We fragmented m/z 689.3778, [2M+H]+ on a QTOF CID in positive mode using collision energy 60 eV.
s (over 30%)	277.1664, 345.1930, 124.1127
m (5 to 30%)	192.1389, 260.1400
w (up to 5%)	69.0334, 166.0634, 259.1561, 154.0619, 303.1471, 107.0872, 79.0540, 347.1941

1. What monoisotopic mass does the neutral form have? 344.1848
2. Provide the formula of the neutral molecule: C18H24N4O3
3. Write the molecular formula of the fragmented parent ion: C36H49N8O6+
4. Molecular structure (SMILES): Cc1nc(C(=O)NCC2CC3CCC(C2)N3C(=O)C2CC2)cc(=O)[nH]1
